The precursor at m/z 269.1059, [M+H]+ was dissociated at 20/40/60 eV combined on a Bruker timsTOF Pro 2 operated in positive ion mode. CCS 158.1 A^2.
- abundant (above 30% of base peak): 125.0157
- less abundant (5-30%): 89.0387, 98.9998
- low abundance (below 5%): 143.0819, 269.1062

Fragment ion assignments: 125.0157 C7H6Cl+; 89.0387 C7H5+. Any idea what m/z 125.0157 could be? C7H6Cl+. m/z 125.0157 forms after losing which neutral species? C6H12N2O2. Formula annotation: C13H17ClN2O2. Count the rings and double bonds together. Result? 6. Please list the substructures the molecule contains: amide; secondary amine; benzene ring; piperazine; aryl chloride. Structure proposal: O(CC(=O)N1CCNCC1)Cc1ccccc1Cl.
